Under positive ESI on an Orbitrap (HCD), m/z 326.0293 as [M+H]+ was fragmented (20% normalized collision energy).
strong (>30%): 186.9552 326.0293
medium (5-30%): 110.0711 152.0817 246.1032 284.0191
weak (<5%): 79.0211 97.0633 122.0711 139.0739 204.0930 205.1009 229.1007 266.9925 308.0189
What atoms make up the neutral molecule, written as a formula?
C13H13BrFN3O
Q: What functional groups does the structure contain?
amide; benzene ring; pyrazole; aryl fluoride; aryl bromide
SMILES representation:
c1nn(C)cc1N(Cc1cc(F)ccc1Br)C(C)=O
